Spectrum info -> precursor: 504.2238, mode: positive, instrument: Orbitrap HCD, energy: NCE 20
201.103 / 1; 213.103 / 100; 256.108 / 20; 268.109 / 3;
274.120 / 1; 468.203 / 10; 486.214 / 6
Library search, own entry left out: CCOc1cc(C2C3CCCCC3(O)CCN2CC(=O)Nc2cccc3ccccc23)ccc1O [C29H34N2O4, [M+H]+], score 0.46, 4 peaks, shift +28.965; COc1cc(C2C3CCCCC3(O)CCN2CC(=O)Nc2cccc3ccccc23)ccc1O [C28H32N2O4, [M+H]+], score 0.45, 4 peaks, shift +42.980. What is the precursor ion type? [M+H]+. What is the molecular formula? C27H29N5O5. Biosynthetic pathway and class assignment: Alkaloids > Anthranilic acid alkaloids. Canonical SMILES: CC(C)C1(O)NC(=O)C(CC2(O)c3ccccc3N3C(=O)C(C)(C)NC32)n2c1nc1ccccc1c2=O. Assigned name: Scequinadoline I. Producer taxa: Pseudallescheria boydii.
